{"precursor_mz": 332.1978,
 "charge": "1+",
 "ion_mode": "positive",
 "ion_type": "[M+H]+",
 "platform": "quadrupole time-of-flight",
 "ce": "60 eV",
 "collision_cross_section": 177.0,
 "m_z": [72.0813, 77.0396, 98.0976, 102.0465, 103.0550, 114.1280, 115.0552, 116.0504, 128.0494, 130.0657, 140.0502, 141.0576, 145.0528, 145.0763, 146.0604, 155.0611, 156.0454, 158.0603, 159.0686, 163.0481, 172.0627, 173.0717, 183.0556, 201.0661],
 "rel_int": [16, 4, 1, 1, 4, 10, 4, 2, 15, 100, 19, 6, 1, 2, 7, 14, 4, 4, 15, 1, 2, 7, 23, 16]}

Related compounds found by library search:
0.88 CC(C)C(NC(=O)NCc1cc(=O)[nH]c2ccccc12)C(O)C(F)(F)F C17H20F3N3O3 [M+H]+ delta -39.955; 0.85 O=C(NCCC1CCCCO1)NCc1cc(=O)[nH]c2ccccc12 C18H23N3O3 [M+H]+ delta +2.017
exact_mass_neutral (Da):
331.1896
Anyone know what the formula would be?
C18H25N3O3
Annotate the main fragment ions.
183.0556 C11H7N2O+; 140.0502 C10H6N+; 130.0657 C9H8N+
Please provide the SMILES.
CC(C)N(CC(C)(C)O)C(=O)NCc1cc(=O)[nH]c2ccccc12
